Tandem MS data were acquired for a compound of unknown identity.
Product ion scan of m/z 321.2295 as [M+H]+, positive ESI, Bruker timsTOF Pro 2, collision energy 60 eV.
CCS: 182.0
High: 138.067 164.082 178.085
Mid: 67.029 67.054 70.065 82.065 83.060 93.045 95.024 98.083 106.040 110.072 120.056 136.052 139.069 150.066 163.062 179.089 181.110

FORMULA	C17H28N4O2
SMILES	CC(C)COc1cncc(N2CCN(C3CCOCC3)CC2)n1
